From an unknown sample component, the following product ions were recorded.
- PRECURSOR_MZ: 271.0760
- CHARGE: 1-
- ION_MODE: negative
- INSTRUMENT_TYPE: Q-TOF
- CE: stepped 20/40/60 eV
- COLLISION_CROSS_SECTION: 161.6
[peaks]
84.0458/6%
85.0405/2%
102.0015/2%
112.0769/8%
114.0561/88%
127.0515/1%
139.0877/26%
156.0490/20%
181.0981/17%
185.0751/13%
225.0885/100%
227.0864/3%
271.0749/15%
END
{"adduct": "[M-H]-", "formula": "C11H16N2O4S", "smiles": "N1(C(C)=O)CSCC1C(=O)N1CCC(C(=O)O)C1", "name": "1-(3-acetyl-1,3-thiazolidine-4-carbonyl)pyrrolidine-3-carboxylic acid"}
